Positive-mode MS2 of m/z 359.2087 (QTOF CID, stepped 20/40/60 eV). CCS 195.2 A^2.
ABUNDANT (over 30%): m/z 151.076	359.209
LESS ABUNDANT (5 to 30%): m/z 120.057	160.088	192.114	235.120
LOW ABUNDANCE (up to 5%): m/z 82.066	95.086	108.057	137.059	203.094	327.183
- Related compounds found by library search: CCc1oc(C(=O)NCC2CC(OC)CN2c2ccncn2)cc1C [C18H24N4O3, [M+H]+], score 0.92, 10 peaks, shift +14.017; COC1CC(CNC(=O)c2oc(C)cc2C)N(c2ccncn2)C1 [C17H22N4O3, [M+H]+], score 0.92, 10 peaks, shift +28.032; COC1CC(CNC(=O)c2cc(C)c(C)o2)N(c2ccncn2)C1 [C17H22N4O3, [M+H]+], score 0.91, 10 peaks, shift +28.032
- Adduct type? [M+H]+
- Possible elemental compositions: C12H26N10OS (+0.7 ppm), C19H26N4O3 (+2.6 ppm), C17H28F2N4S (+3.2 ppm), C19H29ClF2N2 (+7.5 ppm); 43 CHNOPSFCl formulas within 10 ppm
- So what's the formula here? C19H26N4O3
- Write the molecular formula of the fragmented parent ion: C19H27N4O3+
- Top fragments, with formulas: 235.120 C11H15N4O2+, 192.114 C10H14N3O+, 160.088 C9H10N3+, 151.076 C9H11O2+, 120.057 C6H6N3+
- What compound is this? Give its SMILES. CCc1cc(C(=O)NCC2CC(OC)CN2c2ccncn2)oc1CC
